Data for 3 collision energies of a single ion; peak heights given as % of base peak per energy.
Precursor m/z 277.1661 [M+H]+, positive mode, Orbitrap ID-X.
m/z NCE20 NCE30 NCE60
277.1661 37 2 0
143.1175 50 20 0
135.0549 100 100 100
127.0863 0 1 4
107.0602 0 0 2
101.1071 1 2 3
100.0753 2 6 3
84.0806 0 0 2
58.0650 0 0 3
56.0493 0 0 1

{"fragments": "143.1175 C7H15N2O+; 135.0549 C7H7N2O+", "formula": "C14H20N4O2", "smiles": "CC(=O)N1CCCN(C(=O)Nc2ccncc2C)CC1"}
